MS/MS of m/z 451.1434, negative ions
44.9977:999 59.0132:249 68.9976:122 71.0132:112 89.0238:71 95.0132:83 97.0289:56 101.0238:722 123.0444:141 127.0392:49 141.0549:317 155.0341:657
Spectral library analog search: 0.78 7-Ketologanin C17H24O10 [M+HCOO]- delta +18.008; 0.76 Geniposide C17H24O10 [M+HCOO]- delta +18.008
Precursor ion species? [M+HCOO]-
Which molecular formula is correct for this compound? C17H26O11
Which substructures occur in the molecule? ester; alcohol; methoxy; glycoside
Annotated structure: COC(=O)C1=COC(OC2OC(CO)C(O)C(O)C2O)C2C(C)OC(O)CC12
Name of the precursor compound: Morroniside
Organism(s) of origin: Lonicera tatarica, Lonicera japonica, Cornus officinalis, among others
MS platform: Orbitrap ID-X
CE: 60% (normalized)
